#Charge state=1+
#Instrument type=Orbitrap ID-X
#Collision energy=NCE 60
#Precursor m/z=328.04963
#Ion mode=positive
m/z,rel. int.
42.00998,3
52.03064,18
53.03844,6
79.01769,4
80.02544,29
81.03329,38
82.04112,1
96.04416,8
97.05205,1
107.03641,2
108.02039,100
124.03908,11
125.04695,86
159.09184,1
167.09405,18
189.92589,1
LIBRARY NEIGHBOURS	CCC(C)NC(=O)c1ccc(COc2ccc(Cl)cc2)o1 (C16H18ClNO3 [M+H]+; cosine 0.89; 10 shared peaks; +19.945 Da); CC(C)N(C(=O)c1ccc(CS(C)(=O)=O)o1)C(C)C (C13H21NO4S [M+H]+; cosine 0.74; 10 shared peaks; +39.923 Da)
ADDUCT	[M+H]+
FORMULA	C15H15Cl2NO3
FRAGMENTS	167.09405 C9H13NO2+; 125.04695 C6H7NO2+; 124.03908 C6H6NO2+; 81.03329 C5H5O+; 52.03064 C4H4+
NAME	5-[(2,5-dichlorophenoxy)methyl]-N-isopropyl-2-furamide
SMILES	CC(C)NC(=O)c1ccc(COc2cc(Cl)ccc2Cl)o1
